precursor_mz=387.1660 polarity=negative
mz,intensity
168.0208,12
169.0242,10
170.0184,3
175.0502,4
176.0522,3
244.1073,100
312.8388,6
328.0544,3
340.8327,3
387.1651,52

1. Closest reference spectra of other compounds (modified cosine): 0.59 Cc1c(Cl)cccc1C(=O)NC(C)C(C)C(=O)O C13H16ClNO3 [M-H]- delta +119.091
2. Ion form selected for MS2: [M-H]-
3. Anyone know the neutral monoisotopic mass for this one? 388.1747
4. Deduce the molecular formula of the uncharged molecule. C19H24N4O5
5. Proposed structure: CCOC(=O)C(C)NC(=O)N1CCC(n2c(=O)[nH]c3ccccc3c2=O)CC1
6. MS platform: Orbitrap ID-X
7. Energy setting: 20% (normalized)
